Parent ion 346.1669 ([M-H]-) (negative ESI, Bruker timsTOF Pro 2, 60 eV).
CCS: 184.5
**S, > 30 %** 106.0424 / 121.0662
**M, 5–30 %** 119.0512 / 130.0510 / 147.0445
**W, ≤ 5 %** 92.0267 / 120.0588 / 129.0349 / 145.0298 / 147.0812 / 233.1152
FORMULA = C19H25NO5
SMILES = O=C(O)C1COCCN1C(=O)CCc1cccc(OC2CCCC2)c1
